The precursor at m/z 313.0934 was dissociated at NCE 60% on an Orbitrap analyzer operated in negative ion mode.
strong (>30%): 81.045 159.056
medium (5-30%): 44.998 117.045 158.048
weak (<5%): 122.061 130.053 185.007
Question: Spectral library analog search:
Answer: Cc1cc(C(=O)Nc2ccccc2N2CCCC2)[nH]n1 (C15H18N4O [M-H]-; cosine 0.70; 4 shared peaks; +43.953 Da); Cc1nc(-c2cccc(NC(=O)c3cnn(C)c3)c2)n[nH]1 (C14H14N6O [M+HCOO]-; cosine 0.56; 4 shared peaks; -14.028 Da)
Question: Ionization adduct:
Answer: [M+HCOO]-
Question: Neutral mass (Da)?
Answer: 268.0960
Question: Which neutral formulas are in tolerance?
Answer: C13H16O6 (+1.9 ppm), C10H17FO7 (-2.4 ppm), C14H12N4O2 (-3.1 ppm); 10 CHNOPSFCl formulas within 5 ppm
Question: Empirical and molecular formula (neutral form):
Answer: C14H12N4O2
Question: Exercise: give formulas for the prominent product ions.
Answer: 159.056 C9H7N2O-; 158.048 C9H6N2O-; 81.045 C4H5N2-
Question: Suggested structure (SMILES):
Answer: Cc1[nH]ncc1C(=O)Nc1cccc(-c2cnco2)c1
